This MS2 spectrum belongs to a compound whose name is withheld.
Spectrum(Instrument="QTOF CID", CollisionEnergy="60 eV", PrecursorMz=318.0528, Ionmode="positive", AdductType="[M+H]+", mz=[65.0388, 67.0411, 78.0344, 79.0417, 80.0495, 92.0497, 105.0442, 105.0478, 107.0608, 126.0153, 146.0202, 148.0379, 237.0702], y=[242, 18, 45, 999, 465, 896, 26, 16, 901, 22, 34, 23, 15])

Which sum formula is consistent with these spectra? C12H10F3N3O2S. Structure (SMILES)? O=S(=O)(NCc1cccnc1)c1ccc(C(F)(F)F)cn1.
